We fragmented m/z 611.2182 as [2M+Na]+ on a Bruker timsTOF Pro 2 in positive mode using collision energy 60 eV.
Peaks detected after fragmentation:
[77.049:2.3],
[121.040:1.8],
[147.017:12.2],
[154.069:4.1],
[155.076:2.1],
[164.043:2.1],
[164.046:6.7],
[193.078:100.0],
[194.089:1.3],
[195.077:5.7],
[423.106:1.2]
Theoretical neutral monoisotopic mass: 294.1150
Deduce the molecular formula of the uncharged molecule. C13H18N4O2S
Write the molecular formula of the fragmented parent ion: C26H36N8NaO4S2+
Fragment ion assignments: 193.078 C8H14N2NaS+; 154.069 C8H12NS+; 147.017 C5H4N2NaO2+
Give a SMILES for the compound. c1(C)cc(NC(=O)NC(C)(C)c2nc(C)c(C)s2)no1
